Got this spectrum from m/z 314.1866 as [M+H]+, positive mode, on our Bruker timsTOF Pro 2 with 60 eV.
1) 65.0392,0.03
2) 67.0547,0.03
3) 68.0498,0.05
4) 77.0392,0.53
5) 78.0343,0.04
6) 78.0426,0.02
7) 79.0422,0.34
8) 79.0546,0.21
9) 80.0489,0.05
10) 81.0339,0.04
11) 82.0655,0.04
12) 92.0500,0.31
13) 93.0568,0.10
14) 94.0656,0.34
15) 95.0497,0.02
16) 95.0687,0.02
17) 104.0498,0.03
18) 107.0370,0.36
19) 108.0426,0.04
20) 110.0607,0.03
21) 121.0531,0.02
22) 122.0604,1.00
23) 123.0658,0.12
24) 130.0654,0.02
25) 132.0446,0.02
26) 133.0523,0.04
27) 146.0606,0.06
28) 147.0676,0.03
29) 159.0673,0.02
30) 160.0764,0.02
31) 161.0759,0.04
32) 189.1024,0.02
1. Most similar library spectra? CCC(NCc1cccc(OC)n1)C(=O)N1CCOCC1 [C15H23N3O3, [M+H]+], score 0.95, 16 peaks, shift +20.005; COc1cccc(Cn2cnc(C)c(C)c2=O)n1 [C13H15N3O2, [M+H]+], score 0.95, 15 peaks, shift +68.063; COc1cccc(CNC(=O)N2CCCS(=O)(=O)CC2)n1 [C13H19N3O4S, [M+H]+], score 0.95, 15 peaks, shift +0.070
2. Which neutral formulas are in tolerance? C18H23N3O2 (+0.9 ppm), C13H26F3N3S (-2.0 ppm), C16H28NO3P (-4.3 ppm), C17H28ClNO2 (-4.9 ppm), C10H28ClN7S (-7.1 ppm); 26 CHNOPSFCl formulas within 10 ppm
3. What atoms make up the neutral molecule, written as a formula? C18H23N3O2
4. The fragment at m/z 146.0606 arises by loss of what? C9H16N2O
5. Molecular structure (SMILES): O(C)c1cccc(CN2CCC(Oc3ncccc3C)CC2)n1
